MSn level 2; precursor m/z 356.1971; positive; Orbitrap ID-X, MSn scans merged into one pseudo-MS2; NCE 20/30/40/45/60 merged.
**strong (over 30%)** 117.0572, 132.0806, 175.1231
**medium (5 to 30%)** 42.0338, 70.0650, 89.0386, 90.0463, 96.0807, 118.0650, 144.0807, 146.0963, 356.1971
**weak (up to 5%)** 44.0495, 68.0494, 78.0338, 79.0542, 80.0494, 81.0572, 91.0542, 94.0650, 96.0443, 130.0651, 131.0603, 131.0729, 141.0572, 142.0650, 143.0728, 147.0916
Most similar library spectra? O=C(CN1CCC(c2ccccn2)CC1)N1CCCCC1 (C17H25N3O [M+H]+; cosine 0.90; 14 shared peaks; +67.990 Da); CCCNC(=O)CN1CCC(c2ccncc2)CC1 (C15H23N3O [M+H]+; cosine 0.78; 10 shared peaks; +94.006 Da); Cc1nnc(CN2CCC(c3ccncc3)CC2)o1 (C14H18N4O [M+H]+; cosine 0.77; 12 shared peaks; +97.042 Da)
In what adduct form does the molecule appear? [M+H]+
Possible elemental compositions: C20H25N3O3 (+0.7 ppm), C16H29F3NO2P (+2.9 ppm), C15H25F4N3O2 (+4.3 ppm), C13H22FN9O2 (+5.0 ppm); 22 CHNOPSFCl formulas within 5 ppm
Empirical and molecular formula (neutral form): C20H25N3O3
Proposed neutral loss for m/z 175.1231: C9H11NO3
SMILES: COc1ccc(NC(=O)CN2CCC(c3ccccn3)CC2)cc1OC
